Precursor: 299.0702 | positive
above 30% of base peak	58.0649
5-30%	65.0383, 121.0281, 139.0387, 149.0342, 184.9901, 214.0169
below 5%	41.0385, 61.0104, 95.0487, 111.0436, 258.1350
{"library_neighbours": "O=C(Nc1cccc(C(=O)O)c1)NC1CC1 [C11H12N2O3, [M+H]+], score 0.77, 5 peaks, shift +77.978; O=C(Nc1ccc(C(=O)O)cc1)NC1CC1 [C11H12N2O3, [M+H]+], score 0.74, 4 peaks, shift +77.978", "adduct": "[M+H]+", "formula": "C12H14N2O5S", "precursor_ion": "C12H15N2O5S+", "smiles": "O=C(CNS(=O)(=O)c1ccc(C(=O)O)cc1)NC1CC1", "instrument": "Orbitrap ID-X", "collision_energy": "merged NCE 15/20/60"}
